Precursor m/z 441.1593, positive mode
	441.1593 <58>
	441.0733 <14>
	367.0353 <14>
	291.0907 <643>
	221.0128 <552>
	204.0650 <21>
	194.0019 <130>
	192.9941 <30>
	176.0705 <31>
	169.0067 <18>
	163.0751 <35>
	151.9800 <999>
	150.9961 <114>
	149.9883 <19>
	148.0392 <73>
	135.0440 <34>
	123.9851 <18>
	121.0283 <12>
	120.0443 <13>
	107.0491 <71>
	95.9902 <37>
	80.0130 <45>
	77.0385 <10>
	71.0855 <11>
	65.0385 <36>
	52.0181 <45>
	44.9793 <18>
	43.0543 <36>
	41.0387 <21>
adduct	[M+H]+
formula	C22H24N4O4S
smiles	CCOc1ccc(C(=O)Cn2nc3n(CCC(C)C)c(=O)c4sccc4n3c2=O)cc1
instrument	Orbitrap ID-X, MSn scans merged into one pseudo-MS2
collision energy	NCE 20/30/40/60 merged
